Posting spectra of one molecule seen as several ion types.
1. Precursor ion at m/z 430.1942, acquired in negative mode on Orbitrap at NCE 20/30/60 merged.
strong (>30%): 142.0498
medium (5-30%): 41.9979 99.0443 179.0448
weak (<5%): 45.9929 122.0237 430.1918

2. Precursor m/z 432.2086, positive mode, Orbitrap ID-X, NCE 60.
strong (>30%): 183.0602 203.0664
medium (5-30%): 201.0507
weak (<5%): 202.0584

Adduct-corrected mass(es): 431.2015 from 430.1942 as [M-H]-, 431.2013 from 432.2086 as [M+H]+.
Which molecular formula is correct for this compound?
C23H27F2N3O3
Note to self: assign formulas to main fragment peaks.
from the [M-H]- precursor, 142.0498 C6H8NO3-; 122.0237 C6H4NO2-; 99.0443 C5H7O2-; 41.9979 CNO-
What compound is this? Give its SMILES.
c1cc(F)ccc1C(c1ccc(F)cc1)N1CCN(C(=O)NC(C(=O)O)C(C)C)CC1
